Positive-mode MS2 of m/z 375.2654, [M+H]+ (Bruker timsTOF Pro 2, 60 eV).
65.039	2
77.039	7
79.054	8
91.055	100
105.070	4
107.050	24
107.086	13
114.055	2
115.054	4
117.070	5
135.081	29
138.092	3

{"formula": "C22H34N2O3", "fragments": "135.081 C9H11O+; 107.086 C8H11+; 107.050 C7H7O+; 91.055 C7H7+; 79.054 C6H7+", "rdbe": "7", "smiles": "CCOc1ccccc1C(CC(C)C)NC(=O)N1CCC2(CCCOC2)C1"}
